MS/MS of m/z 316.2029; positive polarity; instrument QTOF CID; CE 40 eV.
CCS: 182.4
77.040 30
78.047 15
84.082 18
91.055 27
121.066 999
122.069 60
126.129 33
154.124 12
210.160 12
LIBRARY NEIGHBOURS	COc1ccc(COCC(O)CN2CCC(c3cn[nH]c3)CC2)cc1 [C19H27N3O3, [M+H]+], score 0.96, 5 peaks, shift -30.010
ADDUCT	[M+H]+
FORMULA	C18H25N3O2
DIAGNOSTIC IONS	121.066 = methoxybenzyl; 91.055 = benzyl/tropylium; 77.040 = phenyl
GROUPS	methoxy, tertiary amine, benzene ring, piperidine
SMILES	CCCN1CCCC(c2nc(Cc3ccc(OC)cc3)no2)C1
